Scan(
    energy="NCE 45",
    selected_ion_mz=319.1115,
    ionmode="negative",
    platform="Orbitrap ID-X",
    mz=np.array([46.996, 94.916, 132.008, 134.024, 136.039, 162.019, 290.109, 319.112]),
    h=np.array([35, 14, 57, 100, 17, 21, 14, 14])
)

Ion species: [M-H]-. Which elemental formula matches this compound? C16H20N2O3S. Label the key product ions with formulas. 290.109 C15H18N2O2S-, 162.019 C8H4NO3-, 136.039 C7H6NO2-, 134.024 C7H4NO2-, 132.008 C7H2NO2-, 46.996 CH3S-. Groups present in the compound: urea, thioether, benzene ring, piperidine, pyrrolidine. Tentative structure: CSC1CC2CCC(C1)N2C(=O)Nc1ccc2c(c1)OCO2.
